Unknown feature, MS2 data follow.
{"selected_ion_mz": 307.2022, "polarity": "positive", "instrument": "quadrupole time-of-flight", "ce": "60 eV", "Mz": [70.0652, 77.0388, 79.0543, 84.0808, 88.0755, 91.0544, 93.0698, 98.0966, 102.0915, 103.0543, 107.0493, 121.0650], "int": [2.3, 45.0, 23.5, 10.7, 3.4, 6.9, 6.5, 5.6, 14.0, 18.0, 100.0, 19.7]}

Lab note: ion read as [M+H]+, so M = 307.2022 - 1.0073 = 306.1949 Da.
Formula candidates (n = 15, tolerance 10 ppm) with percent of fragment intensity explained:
C10H26N8OS -0.3 ppm, 26%
C17H26N2O3 +1.9 ppm, 100%
C11H27N6O2P +5.3 ppm, 26%
C15H23FN6 -6.2 ppm, 46%
C10H23FN8O2 +6.9 ppm, 26%
Since C17H26N2O3 explains more fragment intensity than any rival, it was chosen (+1.9 ppm, RDBE 6).
Going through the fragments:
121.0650 C8H9O+, loss of C9H18N2O2
107.0493 C7H7O+, loss of C10H20N2O2
103.0543 C8H7+, loss of C9H20N2O3
102.0915 C5H12NO+, loss of C12H15NO2
84.0808 C5H10N+, loss of C12H17NO3
79.0543 C6H7+, loss of C11H20N2O3
77.0388 C6H5+, loss of C11H22N2O3; phenyl
Give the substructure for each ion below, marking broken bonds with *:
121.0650 *CCc1ccccc1O
107.0493 *Cc1ccccc1O
103.0543 *CCc1ccccc1*
79.0543 *c1ccccc1*
These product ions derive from CC1CN(C(=O)CCc2ccccc2O)CC(C)N1CCO, molecular formula C17H26N2O3.
